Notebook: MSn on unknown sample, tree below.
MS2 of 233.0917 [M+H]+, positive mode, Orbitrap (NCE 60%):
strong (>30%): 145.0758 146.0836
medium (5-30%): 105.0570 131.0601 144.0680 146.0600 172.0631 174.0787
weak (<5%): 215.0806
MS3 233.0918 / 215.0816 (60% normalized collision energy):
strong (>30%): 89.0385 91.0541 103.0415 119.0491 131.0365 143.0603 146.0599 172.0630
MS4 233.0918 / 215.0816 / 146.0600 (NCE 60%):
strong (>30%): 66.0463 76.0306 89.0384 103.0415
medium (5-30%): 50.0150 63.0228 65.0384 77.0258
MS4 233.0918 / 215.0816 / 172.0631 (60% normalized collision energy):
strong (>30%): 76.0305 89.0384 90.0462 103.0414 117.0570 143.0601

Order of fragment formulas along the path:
C12H13N2O3+, minus H2O gives C12H11N2O2+, minus C2H3O gives C10H8N2O+
From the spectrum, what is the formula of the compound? C12H12N2O3. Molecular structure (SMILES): COc1ccc(-n2nc(C(=O)O)cc2C)cc1.
